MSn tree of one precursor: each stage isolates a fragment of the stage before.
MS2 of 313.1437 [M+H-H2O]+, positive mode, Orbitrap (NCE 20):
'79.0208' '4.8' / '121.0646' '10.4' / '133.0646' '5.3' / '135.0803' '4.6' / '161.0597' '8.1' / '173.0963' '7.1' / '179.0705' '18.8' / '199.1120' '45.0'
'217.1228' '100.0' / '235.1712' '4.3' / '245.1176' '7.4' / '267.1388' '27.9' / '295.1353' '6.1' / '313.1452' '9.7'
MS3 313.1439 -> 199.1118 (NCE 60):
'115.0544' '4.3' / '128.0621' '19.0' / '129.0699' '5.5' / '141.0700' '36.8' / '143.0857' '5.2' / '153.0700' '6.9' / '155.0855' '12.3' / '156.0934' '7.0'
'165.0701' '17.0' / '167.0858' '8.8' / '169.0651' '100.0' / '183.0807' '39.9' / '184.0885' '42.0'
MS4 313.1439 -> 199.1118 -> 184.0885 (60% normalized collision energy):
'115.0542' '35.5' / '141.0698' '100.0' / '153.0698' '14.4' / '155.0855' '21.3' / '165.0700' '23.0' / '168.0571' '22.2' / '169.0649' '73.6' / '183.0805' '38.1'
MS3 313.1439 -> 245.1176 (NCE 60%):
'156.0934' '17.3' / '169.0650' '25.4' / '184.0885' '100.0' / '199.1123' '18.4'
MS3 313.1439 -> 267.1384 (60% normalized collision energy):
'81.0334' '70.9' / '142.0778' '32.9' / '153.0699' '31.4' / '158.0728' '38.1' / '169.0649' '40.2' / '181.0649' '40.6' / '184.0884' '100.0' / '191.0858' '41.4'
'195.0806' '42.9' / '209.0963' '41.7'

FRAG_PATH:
C19H21O4+ -(C5H6O3)-> C14H15O+ -(CH3)-> C13H12O+
C19H21O4+ -(C4H4O)-> C15H17O3+
C19H21O4+ -(CH2O2)-> C18H19O2+
{"formula": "C19H22O5", "class": "Terpene lactones", "smiles": "CC1=CC(=O)CC2C1(O)CCC(C)C21CC(c2ccoc2)OC1=O", "name": "5'-(furan-3-yl)-4a-hydroxy-4,7-dimethylspiro[5,6,7,8a-tetrahydro-1H-naphthalene-8,3'-oxolane]-2,2'-dione", "reported_from": "Croton schiedeanus"}
